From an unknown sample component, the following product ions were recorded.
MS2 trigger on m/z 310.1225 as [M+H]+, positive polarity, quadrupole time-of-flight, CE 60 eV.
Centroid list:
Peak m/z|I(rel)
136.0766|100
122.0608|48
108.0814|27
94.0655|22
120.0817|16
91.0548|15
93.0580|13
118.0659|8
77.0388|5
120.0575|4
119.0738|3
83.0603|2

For [M+H]+ the neutral molecule weighs 310.1225 - 1.0073 = 309.1152.
38 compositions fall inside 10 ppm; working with C14H19N3O3S (+1.7 ppm; RDBE 7).
Which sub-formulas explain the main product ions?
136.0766 C8H10NO+, loss of C6H10N2O2S
122.0608 C7H8NO+, loss of C7H12N2O2S
120.0817 C8H10N+, loss of C6H10N2O3S
108.0814 C7H10N+, loss of C7H10N2O3S
94.0655 C6H8N+, loss of C8H12N2O3S
Substructure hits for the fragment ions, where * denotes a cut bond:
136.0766 *Nc1ccc(C)c(O)c1C
120.0817 *Nc1ccc(C)c(*)c1C
Correct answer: CCn1cc(S(=O)(=O)Nc2ccc(C)c(O)c2C)nc1C with formula C14H19N3O3S
